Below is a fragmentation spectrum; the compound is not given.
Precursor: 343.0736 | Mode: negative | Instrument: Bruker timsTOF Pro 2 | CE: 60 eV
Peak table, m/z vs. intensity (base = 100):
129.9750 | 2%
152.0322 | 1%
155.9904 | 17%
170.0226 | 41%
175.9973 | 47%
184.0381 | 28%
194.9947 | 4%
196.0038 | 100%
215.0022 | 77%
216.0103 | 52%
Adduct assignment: [M-H]-
Identify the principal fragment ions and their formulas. 216.0103 C9H5F3NS-, 215.0022 C9H4F3NS-, 196.0038 C9H4F2NS-
Give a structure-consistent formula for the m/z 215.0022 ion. C9H4F3NS-
Single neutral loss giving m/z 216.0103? C6H9NO2
What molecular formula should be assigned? C15H15F3N2O2S
Structure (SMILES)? N(CC1(O)CCC1)C(=O)c1sc2nc(C(F)(F)F)ccc2c1C
